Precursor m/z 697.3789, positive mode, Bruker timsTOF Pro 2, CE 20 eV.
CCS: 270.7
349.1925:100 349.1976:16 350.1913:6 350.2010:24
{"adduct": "[2M+H]+", "neutral_mass": "348.1849", "formula": "C19H25FN2O3", "fragments": "349.1925 C19H26FN2O3+"}
